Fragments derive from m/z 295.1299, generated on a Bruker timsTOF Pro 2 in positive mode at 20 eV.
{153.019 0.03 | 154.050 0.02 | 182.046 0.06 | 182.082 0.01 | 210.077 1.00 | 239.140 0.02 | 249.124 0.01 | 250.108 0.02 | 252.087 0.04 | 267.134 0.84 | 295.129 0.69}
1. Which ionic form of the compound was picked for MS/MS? [M+H]+
2. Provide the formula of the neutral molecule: C14H18N2O5
3. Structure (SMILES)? CCC1C(=O)NCCCN1C(=O)c1cc(=O)c(OC)co1
